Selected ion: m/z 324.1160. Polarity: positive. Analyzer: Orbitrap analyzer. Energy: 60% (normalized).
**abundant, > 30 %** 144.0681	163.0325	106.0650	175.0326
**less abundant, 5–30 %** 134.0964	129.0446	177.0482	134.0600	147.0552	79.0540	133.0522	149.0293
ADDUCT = [M+H]+
FORMULA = C18H17N3OS
SMILES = CCc1ccc(NC(=O)CSc2ncnc3ccccc23)cc1
NAME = N-(4-ethylphenyl)-2-(quinazolin-4-ylsulfanyl)acetamide
